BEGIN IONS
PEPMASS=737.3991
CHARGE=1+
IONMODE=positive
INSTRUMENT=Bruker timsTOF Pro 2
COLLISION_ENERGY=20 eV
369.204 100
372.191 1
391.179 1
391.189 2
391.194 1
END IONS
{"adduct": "[2M+H]+", "neutral_mass": "368.1961", "formula": "C19H24N6O2", "fragments": "369.204 C19H25N6O2+", "rdbe": "11"}
